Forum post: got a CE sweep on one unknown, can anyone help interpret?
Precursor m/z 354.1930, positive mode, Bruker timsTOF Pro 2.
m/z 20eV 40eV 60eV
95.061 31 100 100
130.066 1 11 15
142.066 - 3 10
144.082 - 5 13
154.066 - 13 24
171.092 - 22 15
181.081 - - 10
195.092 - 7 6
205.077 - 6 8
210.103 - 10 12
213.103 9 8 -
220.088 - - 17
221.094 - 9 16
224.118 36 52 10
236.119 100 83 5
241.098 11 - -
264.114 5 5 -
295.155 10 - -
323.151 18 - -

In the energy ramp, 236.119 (C15H14N3+) starts as the base peak and 95.061 (C5H7N2+) ends as it.
Question: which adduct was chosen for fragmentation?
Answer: [M+H]+
Question: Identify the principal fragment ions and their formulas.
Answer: 323.151 C18H19N4O2+, 241.098 C14H13N2O2+, 236.119 C15H14N3+, 224.118 C14H14N3+, 220.088 C14H10N3+, 210.103 C13H12N3+, 171.092 C11H11N2+, 154.066 C11H8N+
Question: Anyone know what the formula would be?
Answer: C19H23N5O2
Question: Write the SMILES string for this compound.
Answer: CC(=O)NC(Cc1c[nH]c2ccccc12)C(=O)N(C)Cc1cnn(C)c1
